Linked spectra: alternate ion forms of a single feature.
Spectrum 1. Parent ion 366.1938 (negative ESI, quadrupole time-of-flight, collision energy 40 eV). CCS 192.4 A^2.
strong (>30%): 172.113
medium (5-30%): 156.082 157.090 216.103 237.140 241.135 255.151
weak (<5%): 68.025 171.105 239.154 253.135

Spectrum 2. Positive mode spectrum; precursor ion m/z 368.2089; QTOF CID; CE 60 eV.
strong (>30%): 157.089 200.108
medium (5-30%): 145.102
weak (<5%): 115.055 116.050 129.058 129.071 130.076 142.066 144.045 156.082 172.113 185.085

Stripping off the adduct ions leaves 367.2011 from 366.1938 as [M-H]-; 367.2016 from 368.2089 as [M+H]+.
{"formula": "C20H25N5O2", "fragments": "from the [M+H]+ precursor, 200.108 C13H14NO+; 172.113 C12H14N+; 157.089 C11H11N+; 144.045 C9H6NO+", "smiles": "n1ccn(CC2CN(C(=O)c3cc4ccc(C(C)(C)C)cc4[nH]3)CCO2)n1"}
